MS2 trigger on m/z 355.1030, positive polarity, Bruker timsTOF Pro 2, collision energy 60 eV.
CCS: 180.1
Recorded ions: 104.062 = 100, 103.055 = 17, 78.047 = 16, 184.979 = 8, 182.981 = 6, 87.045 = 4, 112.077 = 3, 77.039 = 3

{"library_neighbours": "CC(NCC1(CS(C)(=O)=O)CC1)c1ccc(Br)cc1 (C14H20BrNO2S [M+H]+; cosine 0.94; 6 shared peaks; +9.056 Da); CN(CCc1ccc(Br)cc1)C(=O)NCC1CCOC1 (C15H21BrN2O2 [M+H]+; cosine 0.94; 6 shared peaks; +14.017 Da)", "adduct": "[M+H]+", "neutral_mass": "354.0943", "formula": "C16H23BrN2O2", "fragments": "104.062 C8H8+; 103.055 C8H7+; 78.047 C6H6+", "rdbe": "6", "groups": "carboxylic acid, tertiary amine, benzene ring, piperazine, aryl bromide", "smiles": "CC(c1ccc(Br)cc1)N1CCN(CCCC(=O)O)CC1"}
